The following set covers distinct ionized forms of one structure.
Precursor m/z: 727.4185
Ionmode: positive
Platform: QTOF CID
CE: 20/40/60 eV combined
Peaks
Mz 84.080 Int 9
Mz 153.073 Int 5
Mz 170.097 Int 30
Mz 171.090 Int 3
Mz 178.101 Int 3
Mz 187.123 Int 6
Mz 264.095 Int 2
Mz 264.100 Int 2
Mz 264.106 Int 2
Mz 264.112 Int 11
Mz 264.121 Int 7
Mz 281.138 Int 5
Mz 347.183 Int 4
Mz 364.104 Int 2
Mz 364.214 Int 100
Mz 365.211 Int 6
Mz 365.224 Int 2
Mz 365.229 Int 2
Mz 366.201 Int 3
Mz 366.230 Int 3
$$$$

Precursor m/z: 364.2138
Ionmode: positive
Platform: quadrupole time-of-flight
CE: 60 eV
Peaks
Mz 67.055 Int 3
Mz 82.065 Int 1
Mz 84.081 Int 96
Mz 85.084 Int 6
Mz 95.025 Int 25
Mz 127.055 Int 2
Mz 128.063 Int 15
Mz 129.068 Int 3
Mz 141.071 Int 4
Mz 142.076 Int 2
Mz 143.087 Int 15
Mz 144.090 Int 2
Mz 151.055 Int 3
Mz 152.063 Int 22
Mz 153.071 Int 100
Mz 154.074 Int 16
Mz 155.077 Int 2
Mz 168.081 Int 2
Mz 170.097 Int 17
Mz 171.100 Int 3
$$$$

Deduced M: 363.2056 from 727.4185 as [2M+H]+, 363.2065 from 364.2138 as [M+H]+.
Q: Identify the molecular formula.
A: C21H25N5O
Q: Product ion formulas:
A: from the [2M+H]+ precursor, 364.214 C21H26N5O+, 264.112 C16H14N3O+, 187.123 C12H15N2+, 170.097 C12H12N+, 84.080 C5H10N+
Q: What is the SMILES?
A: NCC(NC(=O)c1ccn(C2CCCNC2)n1)c1ccc2ccccc2c1
